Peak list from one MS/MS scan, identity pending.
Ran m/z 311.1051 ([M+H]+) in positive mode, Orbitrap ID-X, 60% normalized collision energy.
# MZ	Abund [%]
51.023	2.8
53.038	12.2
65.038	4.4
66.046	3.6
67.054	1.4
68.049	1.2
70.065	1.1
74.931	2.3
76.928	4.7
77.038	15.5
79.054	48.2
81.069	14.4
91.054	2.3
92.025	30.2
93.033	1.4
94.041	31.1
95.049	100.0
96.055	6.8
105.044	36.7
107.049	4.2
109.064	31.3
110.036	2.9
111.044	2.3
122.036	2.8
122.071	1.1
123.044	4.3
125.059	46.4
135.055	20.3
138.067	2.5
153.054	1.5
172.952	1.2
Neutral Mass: 310.0987
Precursor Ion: C14H19N2O4S+
Fragments: 125.059 C7H9O2+; 109.064 C7H9O+; 95.049 C6H7O+; 94.041 C6H6O+; 92.025 C6H4O+; 81.069 C6H9+; 79.054 C6H7+; 77.038 C6H5+
Diagnostic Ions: 77.038 = phenyl
Formula: C14H18N2O4S
Rdbe: 7
Groups: methoxy, benzene ring, imidazole
Name: 1-(2,5-Dimethoxy-benzenesulfonyl)-2-propyl-1H-imidazole
Smiles: CCCc1nccn1S(=O)(=O)c1cc(OC)ccc1OC
